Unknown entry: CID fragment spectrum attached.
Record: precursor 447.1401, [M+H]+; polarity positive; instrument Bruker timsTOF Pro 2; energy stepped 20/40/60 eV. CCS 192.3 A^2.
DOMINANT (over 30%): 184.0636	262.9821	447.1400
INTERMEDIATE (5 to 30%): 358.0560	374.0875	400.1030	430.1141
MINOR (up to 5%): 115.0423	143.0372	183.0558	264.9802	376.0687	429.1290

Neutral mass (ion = [M+H]+): 447.1401 - 1.0073 = 446.1328 Da.
Elemental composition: C21H27BrN4O2, +2.4 ppm, RDBE 10.
Fragments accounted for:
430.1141 C21H25BrN3O2+, loss of ammonia (H3N)
400.1030 C20H23BrN3O+, loss of CH5NO
374.0875 C18H21BrN3O+, loss of C3H7NO
358.0560 C17H17BrN3O+, loss of C4H11NO
262.9821 C11H8BrN2O+, loss of C10H20N2O
184.0636 C11H8N2O+, loss of C10H20BrN2O
183.0558 C11H7N2O+, loss of C10H21BrN2O
Cleaved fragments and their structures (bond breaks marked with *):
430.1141 *C1CCOC(C2CCCN(C(=O)c3cc(C)n(-c4ccc(Br)cc4)n3)C2)C1
374.0875 *CC(*)C1CCCN(C(=O)c2cc(C)n(-c3ccc(Br)cc3)n2)C1
358.0560 *C(*)C1CCCN(C(=O)c2cc(C)n(-c3ccc(Br)cc3)n2)C1
262.9821 *C(=O)c1cc(C)n(-c2ccc(Br)cc2)n1
Output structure Cc1cc(C(=O)N2CCCC(C3CC(N)CCO3)C2)nn1-c1ccc(Br)cc1, formula C21H27BrN4O2.
